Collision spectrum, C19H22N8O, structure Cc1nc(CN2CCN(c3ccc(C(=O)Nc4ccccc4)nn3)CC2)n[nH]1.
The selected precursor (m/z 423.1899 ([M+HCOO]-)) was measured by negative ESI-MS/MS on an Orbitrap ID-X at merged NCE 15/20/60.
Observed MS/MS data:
180.1252 7
213.0773 11
282.1360 8
377.1842 100
